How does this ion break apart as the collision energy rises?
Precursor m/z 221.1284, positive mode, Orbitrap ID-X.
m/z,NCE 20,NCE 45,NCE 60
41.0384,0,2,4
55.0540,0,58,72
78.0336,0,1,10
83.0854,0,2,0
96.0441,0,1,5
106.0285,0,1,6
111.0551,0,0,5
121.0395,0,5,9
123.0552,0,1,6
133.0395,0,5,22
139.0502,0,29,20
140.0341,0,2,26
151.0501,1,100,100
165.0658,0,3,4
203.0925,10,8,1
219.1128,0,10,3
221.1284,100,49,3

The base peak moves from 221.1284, C12H17N2O2+, at the lowest energy to 151.0501, C7H7N2O2+, at the highest.
How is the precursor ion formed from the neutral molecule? [M+H]+. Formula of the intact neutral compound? C12H16N2O2. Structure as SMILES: O=C(O)c1ccc(N2CCCCCC2)nc1.
